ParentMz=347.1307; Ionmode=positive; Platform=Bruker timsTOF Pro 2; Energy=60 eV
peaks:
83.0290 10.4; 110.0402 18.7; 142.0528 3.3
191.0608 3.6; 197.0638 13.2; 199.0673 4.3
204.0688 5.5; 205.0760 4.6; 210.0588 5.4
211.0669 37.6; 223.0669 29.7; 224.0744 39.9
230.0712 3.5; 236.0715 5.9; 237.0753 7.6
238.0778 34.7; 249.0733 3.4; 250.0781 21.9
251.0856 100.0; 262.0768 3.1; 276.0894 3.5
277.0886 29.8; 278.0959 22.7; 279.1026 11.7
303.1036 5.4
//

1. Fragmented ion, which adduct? [M+H]+
2. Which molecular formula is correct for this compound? C20H15FN4O
3. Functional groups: benzene ring, imidazole, aryl fluoride
4. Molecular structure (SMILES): Fc1cccc2c1nc(-c1ccc(Oc3cnccn3)cc1)n2C1CC1
